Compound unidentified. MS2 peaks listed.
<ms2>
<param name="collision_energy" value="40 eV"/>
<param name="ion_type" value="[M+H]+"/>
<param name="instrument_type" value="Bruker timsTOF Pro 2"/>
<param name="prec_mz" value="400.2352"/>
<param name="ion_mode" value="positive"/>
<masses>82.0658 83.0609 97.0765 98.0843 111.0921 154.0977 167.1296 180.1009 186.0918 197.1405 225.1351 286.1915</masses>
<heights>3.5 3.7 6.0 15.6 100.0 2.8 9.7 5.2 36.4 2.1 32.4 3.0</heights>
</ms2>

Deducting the [M+H]+ adduct from the precursor gives 400.2352 - 1.0073 = 399.2279 Da.
10 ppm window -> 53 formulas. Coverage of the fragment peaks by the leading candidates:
C21H29N5O3 +2.2 ppm, 100%
C19H31F2N5S +2.8 ppm, 94%
C15H30N9O2P +4.8 ppm, 100%
C16H27F2N9O -6.9 ppm, 100%
Candidate C21H29N5O3 preferred (+2.2 ppm, RDBE 10); candidates such as C15H30N9O2P achieve the same coverage only with more heteroatom kinds.
Fragment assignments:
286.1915 C17H24N3O+, loss of C4H6N2O2
225.1351 C10H17N4O2+, loss of C11H13NO
186.0918 C12H12NO+, loss of C9H18N4O2
167.1296 C8H15N4+, loss of C13H15NO3
111.0921 C6H11N2+, loss of C15H19N3O3
98.0843 C5H10N2+, loss of C16H20N3O3
97.0765 C5H9N2+, loss of C16H21N3O3
83.0609 C4H7N2+, loss of C17H23N3O3
82.0658 C5H8N+, loss of C16H22N4O3
Parts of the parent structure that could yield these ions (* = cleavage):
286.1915 *CN1CCN(CC(=O)N2c3ccccc3CCC2C)CC1
225.1351 *CN1CCN(Cc2nc(COC)no2)CC1
186.0918 *CC(=O)N1c2ccccc2CCC1C
111.0921 *CN1CCN(C*)CC1
Annotation: COCc1noc(CN2CCN(CC(=O)N3c4ccccc4CCC3C)CC2)n1, C21H29N5O3
